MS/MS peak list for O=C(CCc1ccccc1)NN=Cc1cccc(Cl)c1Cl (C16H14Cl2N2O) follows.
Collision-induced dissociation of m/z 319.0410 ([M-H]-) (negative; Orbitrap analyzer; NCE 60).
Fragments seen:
41.9980 100 CNO- / 52.0187 78 C3H2N- / 130.0659 14 C9H8N-
